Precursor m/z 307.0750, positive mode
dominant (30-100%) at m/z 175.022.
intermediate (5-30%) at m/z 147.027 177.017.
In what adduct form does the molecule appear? [M+H]+. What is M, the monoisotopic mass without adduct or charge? 306.0674. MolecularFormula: C14H14N2O4S. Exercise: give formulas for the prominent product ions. 175.022 C10H7OS+; 147.027 C9H7S+. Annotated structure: Cc1c(C(=O)NC(CC(N)=O)C(=O)O)sc2ccccc12. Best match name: 3-carbamoyl-2-[(3-methyl-1-benzothiophen-2-yl)formamido]propanoic acid. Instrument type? Bruker timsTOF Pro 2. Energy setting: 40 eV. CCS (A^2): 169.0.
